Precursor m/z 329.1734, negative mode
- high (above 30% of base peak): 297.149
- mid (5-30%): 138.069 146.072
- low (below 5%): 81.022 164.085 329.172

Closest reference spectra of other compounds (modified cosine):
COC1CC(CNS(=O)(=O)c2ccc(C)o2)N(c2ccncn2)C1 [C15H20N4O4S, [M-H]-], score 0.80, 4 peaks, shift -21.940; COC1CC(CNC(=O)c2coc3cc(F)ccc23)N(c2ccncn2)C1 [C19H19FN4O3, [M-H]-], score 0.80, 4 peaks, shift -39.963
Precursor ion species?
[M-H]-
Neutral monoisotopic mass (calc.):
330.1804
What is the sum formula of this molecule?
C16H22N6O2
For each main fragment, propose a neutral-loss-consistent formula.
297.149 C15H17N6O-; 146.072 C8H8N3-; 138.069 C6H8N3O-
Molecular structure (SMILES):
COC1CC(CNC(=O)Cn2cncc2C)N(c2ccncn2)C1
Instrument:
Bruker timsTOF Pro 2
Energy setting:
20/40/60 eV combined
Collision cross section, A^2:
182.4
